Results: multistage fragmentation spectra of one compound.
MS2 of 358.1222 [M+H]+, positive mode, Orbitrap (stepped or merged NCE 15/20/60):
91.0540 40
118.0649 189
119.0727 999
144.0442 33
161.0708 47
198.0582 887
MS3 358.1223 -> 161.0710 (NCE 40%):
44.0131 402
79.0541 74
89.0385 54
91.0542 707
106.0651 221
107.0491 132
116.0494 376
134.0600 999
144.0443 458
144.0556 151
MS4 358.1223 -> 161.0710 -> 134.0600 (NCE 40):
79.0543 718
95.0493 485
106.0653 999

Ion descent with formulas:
C18H20N3O3S+ -(C9H11NO2S)-> C9H9N2O+ -(CHN)-> C8H8NO+
FORMULA: C18H19N3O3S
SMILES: CC(NC(=O)c1cccc(CC#N)c1)c1ccccc1NS(C)(=O)=O
